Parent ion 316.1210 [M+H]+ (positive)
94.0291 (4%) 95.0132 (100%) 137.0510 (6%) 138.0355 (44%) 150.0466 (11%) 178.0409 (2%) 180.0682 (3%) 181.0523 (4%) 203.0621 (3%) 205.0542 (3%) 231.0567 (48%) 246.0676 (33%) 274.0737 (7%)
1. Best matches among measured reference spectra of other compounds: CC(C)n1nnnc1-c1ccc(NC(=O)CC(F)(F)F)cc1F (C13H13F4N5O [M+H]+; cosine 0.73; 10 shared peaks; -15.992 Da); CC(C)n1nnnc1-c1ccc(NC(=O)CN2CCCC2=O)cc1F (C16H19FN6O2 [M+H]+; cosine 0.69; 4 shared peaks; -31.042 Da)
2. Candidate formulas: C17H18ClN3O (-0.4 ppm), C15H14FN5O2 (+1.8 ppm), C18H13N5O (+5.4 ppm), C15H23ClNO2P (-5.6 ppm), C10H12F3N9 (-9.7 ppm); 43 CHNOPSFCl formulas within 10 ppm
3. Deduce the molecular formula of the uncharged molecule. C15H14FN5O2
4. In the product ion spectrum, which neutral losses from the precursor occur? C3H6 (propene) to 274.0737
5. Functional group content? amide, benzene ring, furan, aryl fluoride
6. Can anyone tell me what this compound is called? N-{3-fluoro-4-[1-(propan-2-yl)-1H-1,2,3,4-tetrazol-5-yl]phenyl}furan-3-carboxamide
7. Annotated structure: CC(C)n1nnnc1-c1ccc(NC(=O)c2ccoc2)cc1F
8. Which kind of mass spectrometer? Bruker timsTOF Pro 2
9. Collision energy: 40 eV
10. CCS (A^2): 175.1
